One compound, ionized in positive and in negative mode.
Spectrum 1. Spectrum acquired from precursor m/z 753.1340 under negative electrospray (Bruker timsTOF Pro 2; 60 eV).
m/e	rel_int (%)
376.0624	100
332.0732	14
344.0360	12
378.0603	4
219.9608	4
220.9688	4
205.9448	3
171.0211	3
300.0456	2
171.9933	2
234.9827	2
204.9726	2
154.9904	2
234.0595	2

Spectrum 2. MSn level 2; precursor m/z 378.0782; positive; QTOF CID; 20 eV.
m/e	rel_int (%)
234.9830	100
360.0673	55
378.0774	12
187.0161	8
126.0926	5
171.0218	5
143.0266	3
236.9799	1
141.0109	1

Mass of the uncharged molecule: 377.0706 from 753.1340 as [2M-H]-, 377.0709 from 378.0782 as [M+H]+.
Q: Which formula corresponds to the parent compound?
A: C15H20ClNO6S
Q: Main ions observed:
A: from the [2M-H]- precursor, 376.0624 C15H19ClNO6S-, 344.0360 C14H15ClNO5S-, 332.0732 C14H19ClNO4S-
Q: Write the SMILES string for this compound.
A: C1(CC(=O)O)CCCN(S(=O)(=O)c2cc(Cl)c(OC)cc2OC)C1
Q: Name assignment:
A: 2-[1-(5-chloro-2,4-dimethoxybenzenesulfonyl)piperidin-3-yl]acetic acid
